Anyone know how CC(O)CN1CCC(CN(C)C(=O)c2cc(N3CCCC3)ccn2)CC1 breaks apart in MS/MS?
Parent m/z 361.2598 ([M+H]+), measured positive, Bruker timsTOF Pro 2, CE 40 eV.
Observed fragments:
>30%:
156.1382 [C9H18NO+]
5-30%:
147.0906 [C9H11N2+], 177.1020 [C10H13N2O+], 286.1903 [C17H24N3O+]
